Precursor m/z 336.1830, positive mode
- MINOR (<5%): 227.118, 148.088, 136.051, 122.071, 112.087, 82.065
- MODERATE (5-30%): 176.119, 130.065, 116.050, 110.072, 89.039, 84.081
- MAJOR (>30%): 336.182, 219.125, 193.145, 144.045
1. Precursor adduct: [M+H]+
2. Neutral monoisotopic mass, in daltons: 335.1746
3. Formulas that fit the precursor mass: C19H21N5O (+3.3 ppm), C15H27ClFN3O2 (-5.5 ppm), C18H25NO5 (+7.3 ppm); 25 CHNOPSFCl formulas within 10 ppm
4. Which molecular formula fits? C19H21N5O
5. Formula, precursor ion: C19H22N5O+
6. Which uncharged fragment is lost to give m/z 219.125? C8H7N
7. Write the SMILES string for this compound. Cc1ccc(NC2CCN(C(=O)c3cc4ccccc4[nH]3)CC2)nn1
8. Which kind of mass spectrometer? Bruker timsTOF Pro 2
9. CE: 20/40/60 eV combined
10. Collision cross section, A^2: 182.2
